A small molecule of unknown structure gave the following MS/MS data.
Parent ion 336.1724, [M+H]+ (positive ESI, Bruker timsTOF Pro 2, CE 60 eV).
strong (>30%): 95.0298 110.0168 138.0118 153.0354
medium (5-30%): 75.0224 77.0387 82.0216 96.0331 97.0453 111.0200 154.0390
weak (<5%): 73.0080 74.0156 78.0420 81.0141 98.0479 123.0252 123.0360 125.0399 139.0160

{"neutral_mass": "335.1645", "precursor_ion": "C17H23FN3O3+", "formula": "C17H22FN3O3", "groups": "amide; methoxy; urea; benzene ring; piperidine; aryl fluoride", "smiles": "COc1ccc(F)cc1C(=O)N1CCC2C(C1)NC(=O)N2C(C)C"}
